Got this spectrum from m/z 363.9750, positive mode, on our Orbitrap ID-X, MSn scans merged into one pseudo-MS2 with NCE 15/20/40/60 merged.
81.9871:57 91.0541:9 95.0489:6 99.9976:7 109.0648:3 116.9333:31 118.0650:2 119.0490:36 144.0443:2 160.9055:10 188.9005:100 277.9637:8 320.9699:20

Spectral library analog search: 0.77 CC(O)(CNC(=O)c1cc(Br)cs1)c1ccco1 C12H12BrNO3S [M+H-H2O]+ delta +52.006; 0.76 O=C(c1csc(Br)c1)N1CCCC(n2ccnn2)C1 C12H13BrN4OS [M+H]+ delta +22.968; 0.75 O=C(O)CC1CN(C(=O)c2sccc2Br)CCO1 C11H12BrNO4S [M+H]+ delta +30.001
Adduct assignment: [M+H]+
What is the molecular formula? C14H10BrN3O2S
Formula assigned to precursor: C14H11BrN3O2S+
What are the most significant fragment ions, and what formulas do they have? 188.9005 C5H2BrOS+; 160.9055 C4H2BrS+; 91.0541 C7H7+; 81.9871 C4H2S+
For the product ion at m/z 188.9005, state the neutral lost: C9H9N3O
Sum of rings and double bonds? 11
Please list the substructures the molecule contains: amide, benzene ring, thiophene, aryl bromide
Assigned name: KKL-10
SMILES: Cc1ccc(-c2nnc(NC(=O)c3ccc(Br)s3)o2)cc1
